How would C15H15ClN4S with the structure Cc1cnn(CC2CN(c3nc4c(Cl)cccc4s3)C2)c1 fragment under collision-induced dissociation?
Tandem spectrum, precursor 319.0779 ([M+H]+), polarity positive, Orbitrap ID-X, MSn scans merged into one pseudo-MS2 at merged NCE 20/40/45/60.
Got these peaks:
63.0229 7
90.0337 7
95.0602 11
123.0915 5
132.9979 6
134.0057 28
135.0915 42
169.9825 43
196.9934 95
237.0247 93
319.0775 100
